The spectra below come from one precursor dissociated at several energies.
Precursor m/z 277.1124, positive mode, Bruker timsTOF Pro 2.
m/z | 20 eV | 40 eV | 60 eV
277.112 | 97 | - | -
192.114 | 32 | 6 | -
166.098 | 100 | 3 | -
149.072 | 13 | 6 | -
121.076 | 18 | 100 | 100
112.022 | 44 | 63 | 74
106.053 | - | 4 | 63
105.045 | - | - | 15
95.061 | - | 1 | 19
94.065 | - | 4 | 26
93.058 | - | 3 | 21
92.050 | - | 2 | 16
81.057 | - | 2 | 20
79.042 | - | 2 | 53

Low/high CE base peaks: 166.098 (C8H12N3O+) / 121.076 (C7H9N2+).
Precursor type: [M+H]+. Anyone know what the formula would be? C13H16N4OS. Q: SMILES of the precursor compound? CC(NC(=O)c1cc(N(C)C)ccn1)c1nccs1.
